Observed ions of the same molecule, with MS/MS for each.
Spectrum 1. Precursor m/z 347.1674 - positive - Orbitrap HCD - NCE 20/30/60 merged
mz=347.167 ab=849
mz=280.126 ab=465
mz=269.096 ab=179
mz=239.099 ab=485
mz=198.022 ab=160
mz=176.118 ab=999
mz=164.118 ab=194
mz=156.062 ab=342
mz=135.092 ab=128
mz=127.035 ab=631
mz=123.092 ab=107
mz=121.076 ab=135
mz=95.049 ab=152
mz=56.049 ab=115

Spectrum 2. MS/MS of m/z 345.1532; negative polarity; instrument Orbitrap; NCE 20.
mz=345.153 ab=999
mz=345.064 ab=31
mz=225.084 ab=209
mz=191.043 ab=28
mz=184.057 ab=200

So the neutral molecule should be 346.1601 from 347.1674 as [M+H]+, 346.1605 from 345.1532 as [M-H]-.
1. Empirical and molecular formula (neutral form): C18H20F2N4O
2. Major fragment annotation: from the [M-H]- precursor, 225.084 C11H11F2N2O-
3. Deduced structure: O=C(CN1CCn2nc(C3CC3)cc2C1)NCc1cc(F)cc(F)c1
